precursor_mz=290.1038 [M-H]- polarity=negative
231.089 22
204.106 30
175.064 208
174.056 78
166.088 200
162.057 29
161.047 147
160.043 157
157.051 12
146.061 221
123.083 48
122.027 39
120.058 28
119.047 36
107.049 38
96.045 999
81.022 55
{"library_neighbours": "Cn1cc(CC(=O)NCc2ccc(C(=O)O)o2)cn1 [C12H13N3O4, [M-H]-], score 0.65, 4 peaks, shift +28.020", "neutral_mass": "291.1107", "formula": "C15H17NO5", "fragments": "175.064 C10H9NO2-; 174.056 C10H8NO2-; 166.088 C9H12NO2-; 146.061 C9H8NO-; 123.083 C8H11O-; 122.027 C6H4NO2-; 96.045 C5H6NO-", "name": "5-({[2-methyl-5-(propan-2-yl)furan-3-yl]formamido}methyl)furan-2-carboxylic acid", "smiles": "Cc1oc(C(C)C)cc1C(=O)NCc1ccc(C(=O)O)o1", "instrument": "Bruker timsTOF Pro 2", "collision_energy": "40 eV", "ccs": "192.3"}
